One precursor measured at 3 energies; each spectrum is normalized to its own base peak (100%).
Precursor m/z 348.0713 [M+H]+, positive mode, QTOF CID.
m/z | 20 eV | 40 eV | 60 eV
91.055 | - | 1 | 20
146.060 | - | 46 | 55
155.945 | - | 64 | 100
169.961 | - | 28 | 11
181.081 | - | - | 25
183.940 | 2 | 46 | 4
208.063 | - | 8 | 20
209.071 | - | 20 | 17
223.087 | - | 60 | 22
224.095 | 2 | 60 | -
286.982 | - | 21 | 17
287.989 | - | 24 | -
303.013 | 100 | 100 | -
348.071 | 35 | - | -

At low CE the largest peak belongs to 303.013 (C14H12BrN2O+); by high CE, 155.945 (C5H3BrN+) is largest.
fragments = 303.013 C14H12BrN2O+, 287.989 C13H9BrN2O+, 286.982 C13H8BrN2O+, 224.095 C14H12N2O+, 223.087 C14H11N2O+, 209.071 C13H9N2O+, 208.063 C13H8N2O+, 183.940 C6H3BrNO+
formula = C16H18BrN3O
smiles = Cc1cc(CN(C)C)cc(NC(=O)c2ncccc2Br)c1
name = 3-bromo-N-{3-[(dimethylamino)methyl]-5-methylphenyl}pyridine-2-carboxamide
